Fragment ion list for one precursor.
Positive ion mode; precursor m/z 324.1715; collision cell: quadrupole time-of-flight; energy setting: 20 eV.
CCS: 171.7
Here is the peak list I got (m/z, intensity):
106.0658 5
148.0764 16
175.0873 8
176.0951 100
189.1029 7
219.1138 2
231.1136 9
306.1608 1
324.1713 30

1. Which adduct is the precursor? [M+H]+
2. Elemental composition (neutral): C19H21N3O2
3. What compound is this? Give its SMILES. CC(=O)Nc1ccccc1CN1CCN2CCOc3cccc1c32
